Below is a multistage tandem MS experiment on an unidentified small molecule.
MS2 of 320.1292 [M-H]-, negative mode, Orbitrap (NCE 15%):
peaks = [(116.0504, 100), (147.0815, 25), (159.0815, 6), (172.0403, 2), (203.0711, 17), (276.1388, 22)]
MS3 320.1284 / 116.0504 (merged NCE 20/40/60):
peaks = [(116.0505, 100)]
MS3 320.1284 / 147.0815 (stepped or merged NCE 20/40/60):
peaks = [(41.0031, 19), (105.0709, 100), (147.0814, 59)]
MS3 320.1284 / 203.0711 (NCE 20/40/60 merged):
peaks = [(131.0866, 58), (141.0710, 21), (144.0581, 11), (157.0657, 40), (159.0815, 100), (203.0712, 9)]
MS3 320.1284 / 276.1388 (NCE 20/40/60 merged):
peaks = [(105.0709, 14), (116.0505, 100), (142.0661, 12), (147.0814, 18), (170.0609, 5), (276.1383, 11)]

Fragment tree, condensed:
C20H18NO3-, minus C12H12O3 gives C8H6N-
C20H18NO3-, minus C10H7NO2 gives C10H11O-
C20H18NO3-, minus C8H7N gives C12H11O3-
C20H18NO3-, minus CO2 gives C19H18NO-
Give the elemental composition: C20H19NO3
Deduced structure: Cc1ccc(C(=O)CC(C(=O)O)c2c[nH]c3ccccc23)c(C)c1
What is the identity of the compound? Auxinole
